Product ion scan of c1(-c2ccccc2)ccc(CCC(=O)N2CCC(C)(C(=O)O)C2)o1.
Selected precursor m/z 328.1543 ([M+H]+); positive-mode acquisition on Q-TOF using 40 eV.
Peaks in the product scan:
Big peaks: 157.0654 | Mid-size peaks: 84.0809; 105.0339; 112.0762; 128.0643; 129.0703; 130.0870; 171.0810 | Small peaks: 77.0388; 127.0549; 143.0866
Collision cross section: 180.8
